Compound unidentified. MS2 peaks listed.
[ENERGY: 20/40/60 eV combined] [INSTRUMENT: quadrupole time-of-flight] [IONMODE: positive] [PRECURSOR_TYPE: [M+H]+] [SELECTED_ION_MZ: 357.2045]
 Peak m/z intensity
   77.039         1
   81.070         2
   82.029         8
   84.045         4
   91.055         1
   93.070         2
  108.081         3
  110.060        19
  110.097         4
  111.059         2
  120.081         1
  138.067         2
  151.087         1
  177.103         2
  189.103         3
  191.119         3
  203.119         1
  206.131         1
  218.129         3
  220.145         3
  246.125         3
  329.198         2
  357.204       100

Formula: C18H24N6O2
Smiles: CCn1nnc(C)c1C(=O)N1CC2CCCC2(c2nnc(C3CC3)o2)C1
